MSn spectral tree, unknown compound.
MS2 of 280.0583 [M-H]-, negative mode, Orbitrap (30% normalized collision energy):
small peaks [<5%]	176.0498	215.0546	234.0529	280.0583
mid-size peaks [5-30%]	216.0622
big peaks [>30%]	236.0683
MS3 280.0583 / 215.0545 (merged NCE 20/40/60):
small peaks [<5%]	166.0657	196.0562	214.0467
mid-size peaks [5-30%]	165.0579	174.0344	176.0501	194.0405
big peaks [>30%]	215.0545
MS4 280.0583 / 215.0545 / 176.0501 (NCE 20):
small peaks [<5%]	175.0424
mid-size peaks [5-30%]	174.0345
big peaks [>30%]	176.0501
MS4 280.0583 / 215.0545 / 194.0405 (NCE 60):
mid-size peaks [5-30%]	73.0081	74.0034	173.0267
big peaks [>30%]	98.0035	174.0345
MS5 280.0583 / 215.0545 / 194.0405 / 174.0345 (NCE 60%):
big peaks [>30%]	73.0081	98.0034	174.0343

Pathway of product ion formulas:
C14H9F3NO2-, minus CH2FO2 gives C13H7F2N-, minus F2H gives C13H6N-
C14H9F3NO2-, minus CH2FO2 gives C13H7F2N-, minus FH2 gives C13H5FN-, minus FH gives C13H4N-
formula	C14H10F3NO2
smiles	O=C(O)c1ccccc1Nc1cccc(C(F)(F)F)c1
name	flufenamic acid
